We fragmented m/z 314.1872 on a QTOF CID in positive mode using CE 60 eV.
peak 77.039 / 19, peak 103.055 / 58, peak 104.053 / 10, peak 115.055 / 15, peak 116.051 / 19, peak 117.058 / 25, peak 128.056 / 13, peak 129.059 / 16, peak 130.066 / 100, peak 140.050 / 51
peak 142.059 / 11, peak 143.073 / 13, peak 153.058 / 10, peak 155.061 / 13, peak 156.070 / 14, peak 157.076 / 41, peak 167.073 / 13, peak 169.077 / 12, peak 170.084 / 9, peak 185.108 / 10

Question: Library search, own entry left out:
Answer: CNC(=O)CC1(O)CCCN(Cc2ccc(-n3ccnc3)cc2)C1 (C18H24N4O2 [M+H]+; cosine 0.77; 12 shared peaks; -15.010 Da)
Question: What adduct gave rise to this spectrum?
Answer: [M+H]+
Question: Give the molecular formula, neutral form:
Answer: C18H23N3O2
Question: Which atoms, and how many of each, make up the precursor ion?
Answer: C18H24N3O2+
Question: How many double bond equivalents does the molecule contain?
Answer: 9
Question: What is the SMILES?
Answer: CCn1cc(CN2CCCC2CC(=O)O)c(-c2ccccc2)n1
